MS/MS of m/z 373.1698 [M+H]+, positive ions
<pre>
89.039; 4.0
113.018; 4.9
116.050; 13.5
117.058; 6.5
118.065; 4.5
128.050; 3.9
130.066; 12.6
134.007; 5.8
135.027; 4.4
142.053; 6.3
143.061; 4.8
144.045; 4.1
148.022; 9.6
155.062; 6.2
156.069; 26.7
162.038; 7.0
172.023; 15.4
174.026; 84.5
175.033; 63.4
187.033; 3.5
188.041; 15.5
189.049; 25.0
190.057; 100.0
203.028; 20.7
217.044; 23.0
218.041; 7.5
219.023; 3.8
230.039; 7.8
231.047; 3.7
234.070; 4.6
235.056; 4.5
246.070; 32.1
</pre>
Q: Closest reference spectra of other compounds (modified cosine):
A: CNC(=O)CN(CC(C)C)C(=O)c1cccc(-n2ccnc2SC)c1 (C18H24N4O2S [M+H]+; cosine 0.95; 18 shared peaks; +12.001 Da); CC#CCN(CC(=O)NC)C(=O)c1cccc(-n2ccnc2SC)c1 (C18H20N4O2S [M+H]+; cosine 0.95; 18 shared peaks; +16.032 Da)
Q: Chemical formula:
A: C19H24N4O2S
Q: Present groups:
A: amide; thioether; benzene ring; imidazole
Q: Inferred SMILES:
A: n1(-c2cccc(C(=O)N(CC(=C)CC)CC(=O)NC)c2)ccnc1SC
Q: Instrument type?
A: Bruker timsTOF Pro 2
Q: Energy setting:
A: 60 eV
Q: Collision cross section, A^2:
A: 193.6
